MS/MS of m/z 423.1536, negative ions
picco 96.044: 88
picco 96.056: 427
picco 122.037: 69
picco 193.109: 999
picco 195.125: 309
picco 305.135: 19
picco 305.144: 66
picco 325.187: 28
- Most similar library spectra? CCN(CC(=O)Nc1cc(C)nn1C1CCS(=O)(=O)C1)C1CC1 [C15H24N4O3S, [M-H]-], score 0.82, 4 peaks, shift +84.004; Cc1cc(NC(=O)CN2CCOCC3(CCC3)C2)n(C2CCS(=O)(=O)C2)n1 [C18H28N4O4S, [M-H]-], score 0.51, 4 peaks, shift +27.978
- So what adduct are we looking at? [M-H]-
- Which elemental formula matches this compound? C19H28N4O3S2
- Which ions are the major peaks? 122.037 C5H4N3O-, 96.056 C4H6N3-, 96.044 C5H6NO-
- Any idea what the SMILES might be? N(C(=O)CN(Cc1ccc(C)s1)C(C)C)c1cc(C)nn1C1CCS(=O)(=O)C1
- Which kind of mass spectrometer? Bruker timsTOF Pro 2
- Which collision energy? 40 eV
- CCS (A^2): 215.5
